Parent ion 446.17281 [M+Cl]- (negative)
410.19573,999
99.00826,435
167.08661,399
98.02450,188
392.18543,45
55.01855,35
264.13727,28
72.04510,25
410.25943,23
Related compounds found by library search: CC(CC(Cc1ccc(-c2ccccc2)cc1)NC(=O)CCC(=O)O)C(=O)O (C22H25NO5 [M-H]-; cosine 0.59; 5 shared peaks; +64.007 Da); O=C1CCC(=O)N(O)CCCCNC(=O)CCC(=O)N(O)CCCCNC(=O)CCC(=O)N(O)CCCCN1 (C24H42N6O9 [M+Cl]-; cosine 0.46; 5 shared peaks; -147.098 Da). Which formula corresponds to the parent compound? C24H29NO5. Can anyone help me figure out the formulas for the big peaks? 410.19573 C24H28NO5-; 392.18543 C24H26NO4-; 167.08661 C13H11-; 99.00826 C4H3O3-; 98.02450 C4H4NO2-; 55.01855 C3H3O-. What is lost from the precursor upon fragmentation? ClH (hydrogen chloride) to 410.19573. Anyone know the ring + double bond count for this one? 11. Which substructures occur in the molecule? carboxylic acid; ester; amide; benzene ring. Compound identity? Sacubitril. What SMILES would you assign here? CCOC(=O)C(C)CC(Cc1ccc(-c2ccccc2)cc1)NC(=O)CCC(=O)O. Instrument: Orbitrap ID-X. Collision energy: stepped or merged NCE 15/20/60.
